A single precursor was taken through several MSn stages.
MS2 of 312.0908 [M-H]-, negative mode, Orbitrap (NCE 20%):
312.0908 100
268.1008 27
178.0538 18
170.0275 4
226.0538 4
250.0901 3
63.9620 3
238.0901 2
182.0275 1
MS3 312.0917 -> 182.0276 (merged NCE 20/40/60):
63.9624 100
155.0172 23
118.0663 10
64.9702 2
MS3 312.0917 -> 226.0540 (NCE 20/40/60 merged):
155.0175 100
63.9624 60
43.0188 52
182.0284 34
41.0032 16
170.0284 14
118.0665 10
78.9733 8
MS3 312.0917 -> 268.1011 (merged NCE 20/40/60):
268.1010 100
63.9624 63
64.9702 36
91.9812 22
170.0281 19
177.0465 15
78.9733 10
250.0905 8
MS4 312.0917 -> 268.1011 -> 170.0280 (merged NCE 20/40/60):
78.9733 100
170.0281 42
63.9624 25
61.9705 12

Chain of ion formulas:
C14H18NO5S- -(C6H10O3)-> C8H8NO2S-
C14H18NO5S- -(C4H6O2)-> C10H12NO3S-
C14H18NO5S- -(CO2)-> C13H18NO3S- -(C6H10O)-> C7H8NO2S-
{"formula": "C14H19NO5S", "smiles": "c1cc(CS(=O)(=O)NCCC2CCCO2)ccc1C(=O)O", "name": "4-[2-(oxolan-2-yl)ethylsulfamoylmethyl]benzoic acid"}
